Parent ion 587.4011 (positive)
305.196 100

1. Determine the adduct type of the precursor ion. [2M+Na]+
2. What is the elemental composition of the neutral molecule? C14H26N4O2
3. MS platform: Bruker timsTOF Pro 2
4. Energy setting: 40 eV
5. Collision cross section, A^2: 225.7
